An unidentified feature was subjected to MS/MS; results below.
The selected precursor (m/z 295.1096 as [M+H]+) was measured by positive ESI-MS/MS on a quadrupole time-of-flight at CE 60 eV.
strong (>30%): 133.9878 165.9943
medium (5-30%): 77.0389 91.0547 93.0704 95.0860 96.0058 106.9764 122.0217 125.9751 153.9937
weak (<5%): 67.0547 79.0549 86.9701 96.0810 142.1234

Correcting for [M+H]+, the parent compound comes out at 295.1096 - 1.0073 = 294.1023 Da.
Filtering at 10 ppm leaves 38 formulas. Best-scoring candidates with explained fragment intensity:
C12H17F3N2OS +3.2 ppm, 100%
C10H20ClN4O2P +3.7 ppm, 83%
C12H15ClN6O +9.3 ppm, 85%
C11H15N6O2P +9.9 ppm, 83%
Going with C12H17F3N2OS here - most fragments fit it, +3.2 ppm off, RDBE 4.
Top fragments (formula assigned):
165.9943 C5H3F3NS+, loss of C7H15NO
153.9937 C4H3F3NS+, loss of C8H15NO
95.0860 C7H11+, loss of C5H7F3N2OS
93.0704 C7H9+, loss of C5H9F3N2OS
91.0547 C7H7+, loss of C5H11F3N2OS
77.0389 C6H5+, loss of C6H13F3N2OS
Each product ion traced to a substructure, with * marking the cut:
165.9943 *Cc1nc(C(F)(F)F)cs1
153.9937 *c1nc(C(F)(F)F)cs1
95.0860 *CC1CCCCC1*
93.0704 *CC1CCCCC1*
Hit: [2-({[4-(trifluoromethyl)-1,3-thiazol-2-yl]methyl}amino)cyclohexyl]methanol, C12H17F3N2OS, OCC1CCCCC1NCc1nc(C(F)(F)F)cs1
